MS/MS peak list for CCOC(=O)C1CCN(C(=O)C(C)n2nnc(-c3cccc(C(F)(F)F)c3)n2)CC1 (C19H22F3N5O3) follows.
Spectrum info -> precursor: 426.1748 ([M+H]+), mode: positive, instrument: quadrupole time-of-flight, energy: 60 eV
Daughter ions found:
67.0548 4 C5H7+
82.0658 66 C5H8N+
84.0817 100 C5H10N+
94.0661 10
95.0497 7 C6H7O+
110.0607 32
112.0763 20 C6H10NO+
112.1126 14 C7H14N+
113.0605 10 C6H9O2+
128.0711 43 C6H10NO2+
135.0920 4
145.0269 13 C7H4F3+
156.1024 34 C8H14NO2+
172.0376 82
181.0971 8
184.1344 10 C10H18NO2+
Ion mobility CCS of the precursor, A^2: 203.9
